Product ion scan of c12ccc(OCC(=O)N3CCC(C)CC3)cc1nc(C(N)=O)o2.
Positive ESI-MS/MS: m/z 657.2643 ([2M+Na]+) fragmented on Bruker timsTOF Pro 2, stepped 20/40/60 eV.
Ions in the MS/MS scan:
mz:81.0344 ab:10; mz:153.1030 ab:9; mz:165.1023 ab:7; mz:340.1276 ab:100
Collision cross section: 246.0
